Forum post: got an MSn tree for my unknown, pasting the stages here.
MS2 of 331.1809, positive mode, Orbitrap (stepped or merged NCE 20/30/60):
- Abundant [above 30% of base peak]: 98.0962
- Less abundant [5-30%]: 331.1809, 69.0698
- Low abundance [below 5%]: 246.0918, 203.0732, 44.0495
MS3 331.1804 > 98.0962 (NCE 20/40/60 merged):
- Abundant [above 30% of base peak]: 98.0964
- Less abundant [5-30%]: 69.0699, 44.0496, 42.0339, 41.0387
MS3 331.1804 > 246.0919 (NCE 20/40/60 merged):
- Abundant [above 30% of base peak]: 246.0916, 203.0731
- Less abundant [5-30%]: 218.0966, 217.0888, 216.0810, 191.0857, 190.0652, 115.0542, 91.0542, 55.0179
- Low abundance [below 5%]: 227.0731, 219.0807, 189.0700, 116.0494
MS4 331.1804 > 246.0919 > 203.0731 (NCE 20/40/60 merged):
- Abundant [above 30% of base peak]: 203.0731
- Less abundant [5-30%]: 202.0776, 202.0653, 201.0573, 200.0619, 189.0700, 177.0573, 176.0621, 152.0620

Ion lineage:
C22H23N2O+ -(C16H11NO)-> C6H12N+
C22H23N2O+ -(C5H11N)-> C17H12NO+ -(C2H3O)-> C15H9N+
Adduct: [M+H]+. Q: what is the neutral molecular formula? C22H22N2O. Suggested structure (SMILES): c1cc(-c2ccc3oc(CCN4CCCC4C)cc3c2)ccc1C#N.
